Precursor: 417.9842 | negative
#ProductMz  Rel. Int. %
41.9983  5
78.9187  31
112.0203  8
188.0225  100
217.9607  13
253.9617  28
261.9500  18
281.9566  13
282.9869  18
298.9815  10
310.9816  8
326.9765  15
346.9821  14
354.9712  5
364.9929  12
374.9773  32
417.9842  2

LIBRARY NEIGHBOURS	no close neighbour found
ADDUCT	[M-H]-
FORMULA	C17H11BrFN3O4
FRAGMENTS	374.9773 C16H9BrFN2O3-; 346.9821 C15H9BrFN2O2-; 326.9765 C15H8BrN2O2-; 282.9869 C14H8BrN2-; 261.9500 C11H5BrNO2-; 253.9617 C10H6BrFNO-; 188.0225 C9H4N2O3-; 78.9187 Br-
DIAGNOSTIC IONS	78.9187 = bromide
CLASS	Benzene and substituted derivatives / Halobenzenes
SMILES	O=C1CC2(C(=O)N1)C(=O)N(Cc1ccc(Br)cc1F)C(=O)c1cccn12
NAME	Ranirestat
INSTRUMENT	Orbitrap ID-X
COLLISION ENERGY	30% (normalized)
